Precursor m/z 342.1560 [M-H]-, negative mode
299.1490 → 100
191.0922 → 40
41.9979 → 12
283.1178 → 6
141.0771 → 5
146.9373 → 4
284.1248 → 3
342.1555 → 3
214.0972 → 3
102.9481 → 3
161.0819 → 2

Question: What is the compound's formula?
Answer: C17H21N5O3
Question: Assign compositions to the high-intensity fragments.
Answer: 299.1490 C16H19N4O2-; 283.1178 C15H15N4O2-; 191.0922 C9H11N4O-; 141.0771 C5H9N4O-; 41.9979 CNO-
Question: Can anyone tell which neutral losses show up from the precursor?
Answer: CHNO (isocyanic acid) to 299.1490
Question: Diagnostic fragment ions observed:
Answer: 41.9979 = cyanate
Question: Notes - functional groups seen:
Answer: amide; alcohol; methoxy; benzene ring
Question: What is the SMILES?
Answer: COc1ccc(C2C(C(N)=O)=C(C)Nc3nc(CCCO)nn32)cc1
Question: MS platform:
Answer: Orbitrap ID-X
Question: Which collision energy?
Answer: NCE 30%
